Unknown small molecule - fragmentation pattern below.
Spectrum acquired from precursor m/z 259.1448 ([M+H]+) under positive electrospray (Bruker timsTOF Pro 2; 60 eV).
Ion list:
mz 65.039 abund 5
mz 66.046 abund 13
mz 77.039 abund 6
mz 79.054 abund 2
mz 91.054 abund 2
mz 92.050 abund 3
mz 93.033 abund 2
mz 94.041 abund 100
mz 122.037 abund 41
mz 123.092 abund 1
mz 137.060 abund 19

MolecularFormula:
C15H18N2O2
Structure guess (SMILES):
COc1ccc(CN(C)c2cccc(C)n2)cc1O
